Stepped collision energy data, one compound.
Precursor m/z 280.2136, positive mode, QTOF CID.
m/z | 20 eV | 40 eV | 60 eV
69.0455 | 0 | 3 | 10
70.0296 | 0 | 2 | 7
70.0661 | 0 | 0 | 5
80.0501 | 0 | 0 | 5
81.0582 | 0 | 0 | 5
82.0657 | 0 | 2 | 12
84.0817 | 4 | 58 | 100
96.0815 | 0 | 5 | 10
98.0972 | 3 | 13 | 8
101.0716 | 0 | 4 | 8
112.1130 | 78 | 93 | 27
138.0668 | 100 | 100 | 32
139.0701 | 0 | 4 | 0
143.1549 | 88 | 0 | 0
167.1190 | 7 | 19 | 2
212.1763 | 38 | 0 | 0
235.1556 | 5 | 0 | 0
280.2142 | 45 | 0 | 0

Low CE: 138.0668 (C6H8N3O+) most intense. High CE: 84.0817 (C5H10N+) most intense.
adduct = [M+H]+
fragments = 212.1763 C11H22N3O+, 167.1190 C9H15N2O+, 143.1549 C8H19N2+, 138.0668 C6H8N3O+, 112.1130 C7H14N+, 98.0972 C6H12N+, 84.0817 C5H10N+, 82.0657 C5H8N+
formula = C14H25N5O
smiles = CN(CC1(N(C)C)CCC1)C(=O)NCCn1ccnc1
